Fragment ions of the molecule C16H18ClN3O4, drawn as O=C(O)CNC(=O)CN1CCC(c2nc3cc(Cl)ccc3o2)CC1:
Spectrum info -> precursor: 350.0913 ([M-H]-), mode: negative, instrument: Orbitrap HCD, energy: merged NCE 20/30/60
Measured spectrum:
| m/z | Height | ion |
| ----- | ----- | ----- |
| 74.024 | 100 | C2H4NO2- |
| 350.091 | 100 | C16H17ClN3O4- |
| 249.080 | 30 | C13H14ClN2O- |
| 142.006 | 9 |  |
| 140.998 | 5 |  |
| 221.048 | 4 | C11H10ClN2O- |
| 306.102 | 4 | C15H17ClN3O2- |
| 151.990 | 3 | C7H3ClNO- |
